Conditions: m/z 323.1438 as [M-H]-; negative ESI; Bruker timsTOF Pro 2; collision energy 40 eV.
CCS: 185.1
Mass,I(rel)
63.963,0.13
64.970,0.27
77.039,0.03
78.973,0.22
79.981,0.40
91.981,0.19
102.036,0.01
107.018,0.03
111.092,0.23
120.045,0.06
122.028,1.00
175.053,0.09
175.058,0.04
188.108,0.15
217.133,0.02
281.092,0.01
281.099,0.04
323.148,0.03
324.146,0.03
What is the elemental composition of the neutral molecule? C16H24N2O3S. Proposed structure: CCCS(=O)(=O)NCC1CCN(C(=O)c2ccccc2)CC1. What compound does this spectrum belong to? N-[(1-benzoylpiperidin-4-yl)methyl]propane-1-sulfonamide.
